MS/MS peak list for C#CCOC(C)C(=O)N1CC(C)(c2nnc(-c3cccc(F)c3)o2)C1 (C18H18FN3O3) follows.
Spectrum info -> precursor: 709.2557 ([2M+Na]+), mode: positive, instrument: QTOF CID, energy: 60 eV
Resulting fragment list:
162.0545	12
192.0823	4
366.1225	100
Collision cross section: 253.9
